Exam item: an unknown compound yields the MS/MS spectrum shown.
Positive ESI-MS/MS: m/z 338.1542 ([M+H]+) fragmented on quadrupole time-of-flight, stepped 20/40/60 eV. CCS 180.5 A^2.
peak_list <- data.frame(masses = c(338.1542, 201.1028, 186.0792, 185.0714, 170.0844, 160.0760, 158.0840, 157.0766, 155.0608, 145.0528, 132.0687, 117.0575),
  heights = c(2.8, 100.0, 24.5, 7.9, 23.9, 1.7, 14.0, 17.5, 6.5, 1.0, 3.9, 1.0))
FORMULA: C16H23N3O3S
RDBE: 7
GROUPS: methoxy, sulfonamide, benzene ring, imidazole
SMILES: c1cn(C)c(C(NS(=O)(=O)CCCC)c2ccc(OC)cc2)n1
